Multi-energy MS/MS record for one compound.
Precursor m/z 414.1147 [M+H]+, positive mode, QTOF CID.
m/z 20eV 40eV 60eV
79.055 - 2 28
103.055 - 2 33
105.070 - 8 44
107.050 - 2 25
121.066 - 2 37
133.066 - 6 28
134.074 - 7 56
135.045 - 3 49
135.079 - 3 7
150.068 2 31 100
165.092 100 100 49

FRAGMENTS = 165.092 C10H13O2+, 135.045 C8H7O2+, 133.066 C9H9O+, 121.066 C8H9O+, 107.050 C7H7O+, 105.070 C8H9+, 103.055 C8H7+, 79.055 C6H7+
FORMULA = C19H24ClNO5S
SMILES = CCOc1cc(C)c(Cl)cc1S(=O)(=O)NCCc1ccc(OC)c(OC)c1
